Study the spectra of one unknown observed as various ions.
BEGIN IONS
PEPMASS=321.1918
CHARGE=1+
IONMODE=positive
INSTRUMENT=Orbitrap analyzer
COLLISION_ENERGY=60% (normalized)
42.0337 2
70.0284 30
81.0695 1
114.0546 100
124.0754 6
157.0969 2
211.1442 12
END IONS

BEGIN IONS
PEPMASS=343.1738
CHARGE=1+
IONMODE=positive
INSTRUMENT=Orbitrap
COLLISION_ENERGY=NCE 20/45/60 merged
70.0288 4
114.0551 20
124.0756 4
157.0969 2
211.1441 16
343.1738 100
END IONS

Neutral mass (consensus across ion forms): 320.1845 from 321.1918 as [M+H]+; 320.1846 from 343.1738 as [M+Na]+
Q: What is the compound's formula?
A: C16H24N4O3
Q: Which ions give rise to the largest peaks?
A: from the [M+H]+ precursor, 211.1442 C11H19N2O2+, 124.0754 C7H10NO+, 114.0546 C5H8NO2+, 70.0284 C3H4NO+
Q: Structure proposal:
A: C1CCN(C(=O)N2CCOCC2)CC1COc1ncc(C)cn1
